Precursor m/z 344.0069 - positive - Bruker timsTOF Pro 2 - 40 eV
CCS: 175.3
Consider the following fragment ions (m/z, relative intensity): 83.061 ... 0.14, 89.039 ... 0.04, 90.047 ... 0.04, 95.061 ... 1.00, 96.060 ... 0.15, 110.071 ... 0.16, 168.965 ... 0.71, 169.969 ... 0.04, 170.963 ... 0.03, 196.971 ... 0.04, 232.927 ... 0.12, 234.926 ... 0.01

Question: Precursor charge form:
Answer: [M+H]+
Question: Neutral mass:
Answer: 342.9990
Question: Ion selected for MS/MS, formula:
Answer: C12H15BrN3O2S+
Question: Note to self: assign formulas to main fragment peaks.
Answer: 232.927 C7H6BrO2S+; 168.965 C7H6Br+; 110.071 C5H8N3+; 95.061 C5H7N2+; 90.047 C7H6+; 89.039 C7H5+; 83.061 C4H7N2+
Question: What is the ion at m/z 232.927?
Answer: C7H6BrO2S+
Question: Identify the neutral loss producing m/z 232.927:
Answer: C5H9N3
Question: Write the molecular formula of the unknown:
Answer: C12H14BrN3O2S
Question: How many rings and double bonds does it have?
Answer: 7
Question: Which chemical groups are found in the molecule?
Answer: sulfonamide, benzene ring, pyrazole, aryl bromide
Question: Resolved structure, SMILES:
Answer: Cc1cc(Br)ccc1S(=O)(=O)NCc1cnn(C)c1
Question: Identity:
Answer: 4-bromo-2-methyl-N-[(1-methyl-1H-pyrazol-4-yl)methyl]benzene-1-sulfonamide
